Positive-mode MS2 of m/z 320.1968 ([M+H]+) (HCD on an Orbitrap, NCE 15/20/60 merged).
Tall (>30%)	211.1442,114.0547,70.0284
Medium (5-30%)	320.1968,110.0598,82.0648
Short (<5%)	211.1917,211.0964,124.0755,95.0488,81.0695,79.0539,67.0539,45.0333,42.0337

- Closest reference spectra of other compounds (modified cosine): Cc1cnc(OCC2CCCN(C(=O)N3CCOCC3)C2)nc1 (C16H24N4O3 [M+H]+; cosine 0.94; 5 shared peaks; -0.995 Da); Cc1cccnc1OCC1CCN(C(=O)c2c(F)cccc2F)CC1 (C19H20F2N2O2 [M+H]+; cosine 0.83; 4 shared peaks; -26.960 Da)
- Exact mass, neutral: 319.1896
- From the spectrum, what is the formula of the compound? C17H25N3O3
- Assign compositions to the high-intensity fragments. 211.1442 C11H19N2O2+, 114.0547 C5H8NO2+, 110.0598 C6H8NO+, 82.0648 C5H8N+, 70.0284 C3H4NO+
- Degree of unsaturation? 7
- Substructure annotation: urea, pyridine, piperidine, morpholine
- Structure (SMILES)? Cc1cnccc1OCC1CCN(C(=O)N2CCOCC2)CC1
